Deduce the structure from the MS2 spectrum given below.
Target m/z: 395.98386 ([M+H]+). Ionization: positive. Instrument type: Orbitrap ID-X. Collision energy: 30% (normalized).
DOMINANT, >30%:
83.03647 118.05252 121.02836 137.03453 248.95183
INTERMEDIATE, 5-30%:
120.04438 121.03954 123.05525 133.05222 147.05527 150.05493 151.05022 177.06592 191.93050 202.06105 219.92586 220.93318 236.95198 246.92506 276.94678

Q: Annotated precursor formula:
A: C14H11IN3O3+
Q: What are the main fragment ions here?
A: 276.94678 C7H6IN2O2+; 248.95183 C6H6IN2O+; 150.05493 C8H8NO2+; 137.03453 C6H5N2O2+; 120.04438 C7H6NO+
Q: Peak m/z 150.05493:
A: C8H8NO2+
Q: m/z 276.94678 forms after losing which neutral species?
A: C7H5NO
Q: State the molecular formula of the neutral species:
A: C14H10IN3O3
Q: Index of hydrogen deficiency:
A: 11
Q: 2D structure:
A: N#Cc1ccccc1OCC(=O)NN=Cc1ccc(I)o1
